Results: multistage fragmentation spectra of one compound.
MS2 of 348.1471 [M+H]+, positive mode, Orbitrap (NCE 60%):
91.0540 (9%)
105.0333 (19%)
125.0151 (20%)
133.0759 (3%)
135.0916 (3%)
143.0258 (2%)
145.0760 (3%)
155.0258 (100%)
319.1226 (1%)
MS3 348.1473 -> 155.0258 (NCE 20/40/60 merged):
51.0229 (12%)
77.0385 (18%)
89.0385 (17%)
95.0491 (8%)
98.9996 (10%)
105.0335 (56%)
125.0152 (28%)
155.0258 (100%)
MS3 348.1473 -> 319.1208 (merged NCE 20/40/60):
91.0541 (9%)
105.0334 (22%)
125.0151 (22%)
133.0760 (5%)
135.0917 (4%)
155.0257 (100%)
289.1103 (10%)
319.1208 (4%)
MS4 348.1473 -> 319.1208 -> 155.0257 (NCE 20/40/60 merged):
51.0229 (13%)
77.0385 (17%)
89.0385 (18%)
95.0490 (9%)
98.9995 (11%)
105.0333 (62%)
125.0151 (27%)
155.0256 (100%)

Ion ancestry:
C18H23ClN3O2+ -(C10H15N3O)-> C8H8ClO+
C18H23ClN3O2+ -(CH3N)-> C17H20ClN2O2+ -(C9H12N2O)-> C8H8ClO+
FORMULA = C18H22ClN3O2
SMILES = COc1cccc(Cn2cnc3c2CCNC32CCOCC2)c1Cl
